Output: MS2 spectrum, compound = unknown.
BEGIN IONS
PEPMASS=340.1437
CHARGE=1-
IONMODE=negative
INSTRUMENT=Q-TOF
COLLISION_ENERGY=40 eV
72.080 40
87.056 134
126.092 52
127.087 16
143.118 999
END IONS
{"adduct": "[M-H]-", "precursor_ion": "C16H23ClN3O3-", "formula": "C16H24ClN3O3", "rdbe": "6", "smiles": "COc1cc(Cl)ccc1CNC(=O)NC(C)C(=O)NC(C)(C)C"}
